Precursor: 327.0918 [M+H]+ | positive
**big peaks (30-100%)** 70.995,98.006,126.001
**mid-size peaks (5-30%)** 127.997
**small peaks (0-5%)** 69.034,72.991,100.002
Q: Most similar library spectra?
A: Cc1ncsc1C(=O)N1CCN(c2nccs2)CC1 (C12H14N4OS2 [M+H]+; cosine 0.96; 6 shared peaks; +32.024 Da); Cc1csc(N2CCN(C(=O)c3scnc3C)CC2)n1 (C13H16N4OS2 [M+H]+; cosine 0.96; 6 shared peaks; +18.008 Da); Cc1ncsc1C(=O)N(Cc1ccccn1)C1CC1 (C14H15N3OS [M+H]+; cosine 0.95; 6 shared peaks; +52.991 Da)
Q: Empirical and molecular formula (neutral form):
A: C16H14N4O2S
Q: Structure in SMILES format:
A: c1(-c2cccc(NC(=O)C3CC3)c2)noc(-c2scnc2C)n1
Q: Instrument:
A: Bruker timsTOF Pro 2
Q: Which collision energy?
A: 60 eV
Q: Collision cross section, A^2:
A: 183.7
